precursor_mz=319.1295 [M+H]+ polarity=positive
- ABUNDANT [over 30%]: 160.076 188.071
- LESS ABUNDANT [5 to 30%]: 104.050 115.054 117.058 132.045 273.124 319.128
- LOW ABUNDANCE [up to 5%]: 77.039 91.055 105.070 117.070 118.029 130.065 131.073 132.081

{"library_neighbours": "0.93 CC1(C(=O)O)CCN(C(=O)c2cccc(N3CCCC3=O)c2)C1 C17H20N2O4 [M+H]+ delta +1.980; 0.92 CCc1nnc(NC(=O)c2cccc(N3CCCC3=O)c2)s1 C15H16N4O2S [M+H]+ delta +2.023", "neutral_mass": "318.1216", "formula": "C16H18N2O5", "fragments": "188.071 C11H10NO2+; 160.076 C10H10NO+; 132.045 C8H6NO+", "groups": "carboxylic acid, amide, lactam, benzene ring, morpholine", "smiles": "O=C1CCCN1c1cccc(C(=O)N2CCOC(C(=O)O)C2)c1", "instrument": "Bruker timsTOF Pro 2", "collision_energy": "stepped 20/40/60 eV", "ccs": "167.2"}
